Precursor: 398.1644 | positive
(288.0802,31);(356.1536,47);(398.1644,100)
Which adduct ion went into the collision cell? [M+H]+. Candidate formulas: C11H27Cl2F2N7O2 (0.0 ppm), C20H23N5O2S (-0.3 ppm), C12H27N7O4S2 (+1.3 ppm); 52 CHNOPSFCl formulas within 5 ppm. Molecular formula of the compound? C20H23N5O2S. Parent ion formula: C20H24N5O2S+. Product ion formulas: 356.1536 C18H22N5OS+. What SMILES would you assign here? CC(=O)N1CCN(C(=O)c2cc(C(C)C)n(-c3nc4ccccc4s3)n2)CC1. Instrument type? Orbitrap ID-X. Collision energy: NCE 20.
